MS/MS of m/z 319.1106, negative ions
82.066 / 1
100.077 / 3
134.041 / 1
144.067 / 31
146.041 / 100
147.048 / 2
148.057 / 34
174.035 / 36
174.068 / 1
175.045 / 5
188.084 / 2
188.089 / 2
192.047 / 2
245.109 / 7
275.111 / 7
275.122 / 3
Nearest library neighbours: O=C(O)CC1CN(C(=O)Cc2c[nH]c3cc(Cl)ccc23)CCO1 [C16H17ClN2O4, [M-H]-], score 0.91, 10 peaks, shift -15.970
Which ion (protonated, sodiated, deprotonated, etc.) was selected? [M-H]-
Based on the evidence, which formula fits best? C16H17FN2O4
RDBE: 9
Contained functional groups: carboxylic acid, amide, benzene ring, indole, morpholine, aryl fluoride
SMILES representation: O=C(O)CC1CN(C(=O)Cc2c[nH]c3cc(F)ccc23)CCO1
MS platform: Bruker timsTOF Pro 2
Which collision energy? 40 eV
Collision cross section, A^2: 176.0
